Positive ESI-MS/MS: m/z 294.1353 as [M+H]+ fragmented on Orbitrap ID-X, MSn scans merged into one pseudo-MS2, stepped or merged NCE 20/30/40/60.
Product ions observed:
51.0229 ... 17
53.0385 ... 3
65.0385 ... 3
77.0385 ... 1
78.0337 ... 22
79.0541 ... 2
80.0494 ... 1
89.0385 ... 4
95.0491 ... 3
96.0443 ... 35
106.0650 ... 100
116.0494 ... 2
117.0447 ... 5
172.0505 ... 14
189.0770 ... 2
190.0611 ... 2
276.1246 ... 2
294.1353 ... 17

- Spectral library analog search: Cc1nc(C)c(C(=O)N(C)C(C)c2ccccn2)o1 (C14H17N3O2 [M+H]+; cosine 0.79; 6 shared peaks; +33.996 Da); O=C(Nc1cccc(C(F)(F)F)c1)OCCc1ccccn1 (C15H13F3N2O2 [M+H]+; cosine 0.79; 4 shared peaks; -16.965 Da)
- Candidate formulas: C16H15N5O (+1.2 ppm), C8H16F5N5O (+1.8 ppm), C13H16FN5O2 (-2.7 ppm); 10 CHNOPSFCl formulas within 5 ppm
- Deduce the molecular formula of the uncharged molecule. C16H15N5O
- What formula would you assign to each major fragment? 172.0505 C9H6N3O+, 117.0447 C7H5N2+, 106.0650 C7H8N+, 89.0385 C7H5+, 78.0337 C5H4N+
- What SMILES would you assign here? CC(NC(=O)c1cnn(-c2ccccc2)n1)c1ccccn1
